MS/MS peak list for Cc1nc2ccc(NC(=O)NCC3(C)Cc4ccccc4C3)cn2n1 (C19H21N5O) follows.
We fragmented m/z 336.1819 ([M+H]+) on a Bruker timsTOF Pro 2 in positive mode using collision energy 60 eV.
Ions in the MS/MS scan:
81.0452 45; 91.0293 34; 106.0404 123; 107.0243 102; 108.0562 69; 119.0243 126; 134.0355 121; 149.0829 71; 175.0620 999
